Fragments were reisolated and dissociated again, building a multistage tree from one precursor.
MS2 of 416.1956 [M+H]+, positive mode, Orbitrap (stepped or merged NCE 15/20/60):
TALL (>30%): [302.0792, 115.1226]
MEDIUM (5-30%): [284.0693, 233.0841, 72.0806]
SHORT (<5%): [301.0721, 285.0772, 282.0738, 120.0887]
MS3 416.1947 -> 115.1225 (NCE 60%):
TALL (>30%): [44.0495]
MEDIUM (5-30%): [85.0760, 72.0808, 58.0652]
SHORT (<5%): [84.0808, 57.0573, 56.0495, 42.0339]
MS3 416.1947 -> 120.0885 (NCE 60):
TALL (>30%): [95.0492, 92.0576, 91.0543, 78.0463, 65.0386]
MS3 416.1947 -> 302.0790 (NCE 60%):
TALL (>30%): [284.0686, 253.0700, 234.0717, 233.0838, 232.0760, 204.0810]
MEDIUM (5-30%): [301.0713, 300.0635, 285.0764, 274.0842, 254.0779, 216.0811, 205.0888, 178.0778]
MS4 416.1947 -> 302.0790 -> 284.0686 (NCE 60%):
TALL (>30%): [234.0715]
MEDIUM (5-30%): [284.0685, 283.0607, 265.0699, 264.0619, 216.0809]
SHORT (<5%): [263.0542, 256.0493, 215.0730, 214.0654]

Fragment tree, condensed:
C23H25F3N3O+ -(C17H10F3NO)-> C6H15N2+
C23H25F3N3O+ -(C6H14N2)-> C17H11F3NO+ -(H2O)-> C17H9F3N+
FORMULA	C23H24F3N3O
SMILES	CCN1CCN(C(c2ccc(C(F)(F)F)cc2)c2ccc3cccnc3c2O)CC1
